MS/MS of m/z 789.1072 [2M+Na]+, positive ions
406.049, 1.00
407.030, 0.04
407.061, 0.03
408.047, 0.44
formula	C17H18ClNO5S
instrument	Bruker timsTOF Pro 2
collision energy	40 eV
ccs	271.5
